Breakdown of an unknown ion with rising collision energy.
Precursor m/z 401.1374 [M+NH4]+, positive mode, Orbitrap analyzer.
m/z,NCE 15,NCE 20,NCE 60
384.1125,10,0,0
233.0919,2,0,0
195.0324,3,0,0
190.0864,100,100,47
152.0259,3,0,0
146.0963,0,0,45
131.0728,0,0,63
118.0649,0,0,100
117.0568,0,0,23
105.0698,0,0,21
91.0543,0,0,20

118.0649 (C8H8N+) becomes the base peak at high energy, while 190.0864 (C11H12NO2+) holds that role at low energy.
Q: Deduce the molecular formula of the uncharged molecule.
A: C20H18ClN3O3
Q: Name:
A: 5-chloro-N-{1-[3-(2-oxo-1,3-oxazolidin-3-yl)phenyl]ethyl}-1H-indole-2-carboxamide
Q: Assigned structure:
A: Clc1ccc2[nH]c(C(=O)NC(C)c3cccc(N4CCOC4=O)c3)cc2c1
